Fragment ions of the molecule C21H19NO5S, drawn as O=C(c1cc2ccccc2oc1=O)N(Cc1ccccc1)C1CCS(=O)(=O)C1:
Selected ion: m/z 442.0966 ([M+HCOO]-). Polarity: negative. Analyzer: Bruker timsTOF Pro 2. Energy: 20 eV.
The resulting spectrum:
- 398.1063 (1.00);
- 280.0975 (0.86);
- 147.0453 (0.22);
- 292.0645 (0.18);
- 236.1091 (0.04);
- 186.0565 (0.03)
Collision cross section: 199.9
